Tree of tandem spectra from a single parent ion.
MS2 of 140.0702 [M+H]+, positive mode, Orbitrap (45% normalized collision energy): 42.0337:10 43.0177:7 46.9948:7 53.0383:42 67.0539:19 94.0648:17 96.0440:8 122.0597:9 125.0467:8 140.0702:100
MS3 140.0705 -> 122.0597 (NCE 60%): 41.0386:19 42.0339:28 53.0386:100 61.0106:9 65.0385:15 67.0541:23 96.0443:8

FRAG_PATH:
C7H10NO2+ -(H2O)-> C7H8NO+
{"formula": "C7H9NO2", "smiles": "Cc1c(O)c(=O)ccn1C", "name": "deferiprone"}
